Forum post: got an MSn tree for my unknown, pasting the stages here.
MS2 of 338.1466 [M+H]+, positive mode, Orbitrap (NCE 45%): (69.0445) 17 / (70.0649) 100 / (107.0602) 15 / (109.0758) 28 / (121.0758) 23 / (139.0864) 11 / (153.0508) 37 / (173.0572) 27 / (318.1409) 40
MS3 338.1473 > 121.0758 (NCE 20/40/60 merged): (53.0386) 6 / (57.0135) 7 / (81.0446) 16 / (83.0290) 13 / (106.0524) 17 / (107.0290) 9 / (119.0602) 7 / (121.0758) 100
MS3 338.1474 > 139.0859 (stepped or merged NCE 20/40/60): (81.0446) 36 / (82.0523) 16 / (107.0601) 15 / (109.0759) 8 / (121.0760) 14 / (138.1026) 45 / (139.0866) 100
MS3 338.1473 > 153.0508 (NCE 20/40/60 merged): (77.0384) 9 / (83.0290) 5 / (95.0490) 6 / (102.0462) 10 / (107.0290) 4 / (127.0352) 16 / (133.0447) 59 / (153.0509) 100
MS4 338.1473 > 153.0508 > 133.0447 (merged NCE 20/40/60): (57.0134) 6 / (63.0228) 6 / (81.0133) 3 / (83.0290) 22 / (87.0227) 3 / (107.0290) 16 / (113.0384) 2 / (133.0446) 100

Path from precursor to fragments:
C17H19F3N3O+ -(C10H10F3NO)-> C7H9N2+
C17H19F3N3O+ -(C8H12FN3O)-> C9H7F2+ -(FH)-> C9H6F+
- Neutral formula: C17H18F3N3O
- SMILES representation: C(CC(=O)N1CC(Cn2ccnc2)C1)c1ccc(C(F)(F)F)cc1
- Name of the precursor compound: 1-{3-[(1H-imidazol-1-yl)methyl]azetidin-1-yl}-3-[4-(trifluoromethyl)phenyl]propan-1-one
